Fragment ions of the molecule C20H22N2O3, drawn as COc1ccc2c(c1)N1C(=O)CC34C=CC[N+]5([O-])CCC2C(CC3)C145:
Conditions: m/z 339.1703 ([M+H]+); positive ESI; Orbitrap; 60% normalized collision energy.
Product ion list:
{68.0491 16; 211.0993 18; 212.1072 23; 225.1148 17; 239.0943 19; 293.1288 22; 321.1602 100; 322.1682 57}
